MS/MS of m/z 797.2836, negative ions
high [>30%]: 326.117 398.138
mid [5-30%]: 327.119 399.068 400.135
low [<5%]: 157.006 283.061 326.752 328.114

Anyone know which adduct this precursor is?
[2M-H]-
Proposed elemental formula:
C19H26ClNO6
Proposed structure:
COc1cc(C(=O)N(CCC(=O)O)C2CCOCC2)cc(Cl)c1OC(C)C
Instrument:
Bruker timsTOF Pro 2
Collision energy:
stepped 20/40/60 eV
Collision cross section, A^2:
277.6
